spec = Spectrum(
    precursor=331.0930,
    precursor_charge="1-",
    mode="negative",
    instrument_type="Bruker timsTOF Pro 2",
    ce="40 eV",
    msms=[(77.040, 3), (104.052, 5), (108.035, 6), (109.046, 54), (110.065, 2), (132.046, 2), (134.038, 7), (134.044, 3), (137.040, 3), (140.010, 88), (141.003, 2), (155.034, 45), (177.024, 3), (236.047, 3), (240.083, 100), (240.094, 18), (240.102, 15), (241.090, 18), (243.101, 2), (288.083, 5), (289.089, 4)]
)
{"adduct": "[M-H]-", "candidate_formulas": "C17H17FN2O2S (+2.4 ppm), C12H20N4O3S2 (+7.8 ppm), C10H22FN2O5PS (+9.5 ppm); 81 CHNOPSFCl formulas within 10 ppm", "formula": "C17H17FN2O2S", "precursor_ion": "C17H16FN2O2S-", "fragments": "241.090 C15H12FNO-, 240.083 C15H11FNO-, 155.034 C8H8FS-, 140.010 C7H5FS-, 109.046 C7H6F-", "name": "2-({4-fluoro-3-[(methylsulfanyl)methyl]phenyl}formamido)-2-phenylacetamide", "smiles": "CSCc1cc(C(=O)NC(C(N)=O)c2ccccc2)ccc1F"}
